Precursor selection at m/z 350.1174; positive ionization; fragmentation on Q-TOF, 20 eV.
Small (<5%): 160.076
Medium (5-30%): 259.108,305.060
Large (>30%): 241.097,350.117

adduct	[M+H]+
formula	C16H19N3O4S
precursor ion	C16H20N3O4S+
fragments	305.060 C14H13N2O4S+; 241.097 C14H13N2O2+; 160.076 C10H10NO+
name	N,N-dimethyl-1-(3-methyl-1,2-oxazole-5-carbonyl)-1,2,3,4-tetrahydroquinoline-7-sulfonamide
smiles	Cc1cc(C(=O)N2CCCc3ccc(S(=O)(=O)N(C)C)cc32)on1
